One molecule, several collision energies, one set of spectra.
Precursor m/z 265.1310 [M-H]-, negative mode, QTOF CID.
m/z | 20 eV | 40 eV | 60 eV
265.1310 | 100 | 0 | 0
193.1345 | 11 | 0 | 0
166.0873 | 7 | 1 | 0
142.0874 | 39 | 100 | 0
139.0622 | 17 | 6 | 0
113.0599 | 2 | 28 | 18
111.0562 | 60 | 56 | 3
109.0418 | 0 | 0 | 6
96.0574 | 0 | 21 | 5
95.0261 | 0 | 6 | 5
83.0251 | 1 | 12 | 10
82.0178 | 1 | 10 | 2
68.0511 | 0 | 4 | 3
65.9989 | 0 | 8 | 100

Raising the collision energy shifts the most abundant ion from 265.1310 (C12H17N4O3-) to 65.9989 (C3NO-).
Question: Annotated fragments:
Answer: 142.0874 C7H12NO2-; 139.0622 C5H7N4O-; 113.0599 C6H9O2-; 96.0574 C4H6N3-; 65.9989 C3NO-
Question: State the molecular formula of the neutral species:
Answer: C12H18N4O3
Question: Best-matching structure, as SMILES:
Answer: C(C)n1cc(C(=O)NCC(CC2CC2)C(=O)O)nn1
Question: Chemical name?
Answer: 2-(cyclopropylmethyl)-3-[(1-ethyl-1H-1,2,3-triazol-4-yl)formamido]propanoic acid
